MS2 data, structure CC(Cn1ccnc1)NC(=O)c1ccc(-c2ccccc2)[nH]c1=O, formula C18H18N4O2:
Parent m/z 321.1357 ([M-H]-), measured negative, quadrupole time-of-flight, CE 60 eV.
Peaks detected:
[67.031] 100.0; [170.062] 65.9; [195.056] 15.8; [101.040] 10.5; [142.066] 7.7; [196.075] 3.3
CCS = 184.0
